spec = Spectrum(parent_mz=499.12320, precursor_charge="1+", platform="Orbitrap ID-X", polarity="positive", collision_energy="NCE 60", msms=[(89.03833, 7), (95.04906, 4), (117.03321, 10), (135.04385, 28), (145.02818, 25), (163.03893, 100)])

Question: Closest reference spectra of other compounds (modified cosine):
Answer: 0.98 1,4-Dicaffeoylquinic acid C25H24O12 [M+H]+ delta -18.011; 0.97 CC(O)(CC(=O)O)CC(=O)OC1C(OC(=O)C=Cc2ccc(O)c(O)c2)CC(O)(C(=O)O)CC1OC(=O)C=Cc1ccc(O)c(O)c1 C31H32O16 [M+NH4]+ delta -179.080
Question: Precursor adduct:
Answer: [M+H-H2O]+
Question: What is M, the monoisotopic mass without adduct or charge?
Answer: 516.1268
Question: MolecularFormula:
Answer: C25H24O12
Question: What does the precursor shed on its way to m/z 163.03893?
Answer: C16H16O8
Question: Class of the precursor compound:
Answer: Organooxygen compounds / Alcohols and polyols
Question: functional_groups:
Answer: carboxylic acid; ester; phenol; alcohol; benzene ring
Question: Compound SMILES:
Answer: O=C(C=Cc1ccc(O)c(O)c1)OC1CC(O)(C(=O)O)CC(OC(=O)C=Cc2ccc(O)c(O)c2)C1O
Question: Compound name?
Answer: Dicaffeoylquinic acid
Question: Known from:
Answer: Ipomoea batatas, Solidago canadensis, among others
